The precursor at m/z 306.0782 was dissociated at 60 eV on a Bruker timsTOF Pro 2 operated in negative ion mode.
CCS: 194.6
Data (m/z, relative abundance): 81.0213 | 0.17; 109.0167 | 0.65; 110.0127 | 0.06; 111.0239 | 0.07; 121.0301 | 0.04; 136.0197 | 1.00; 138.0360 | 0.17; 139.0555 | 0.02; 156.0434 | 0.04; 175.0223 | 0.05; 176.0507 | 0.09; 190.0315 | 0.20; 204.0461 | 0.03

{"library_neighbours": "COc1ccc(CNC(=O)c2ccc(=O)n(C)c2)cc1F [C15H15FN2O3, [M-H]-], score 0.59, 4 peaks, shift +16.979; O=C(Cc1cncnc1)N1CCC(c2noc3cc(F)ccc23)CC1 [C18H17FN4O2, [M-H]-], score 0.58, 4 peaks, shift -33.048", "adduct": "[M-H]-", "formula": "C15H14FNO5", "fragments": "204.0461 C11H7FNO2-, 138.0360 C7H5FNO-, 109.0167 C5H3NO2-", "groups": "carboxylic acid; amide; benzene ring; furan; aryl fluoride", "smiles": "CCOc1ccc(CNC(=O)c2ccc(C(=O)O)o2)cc1F"}
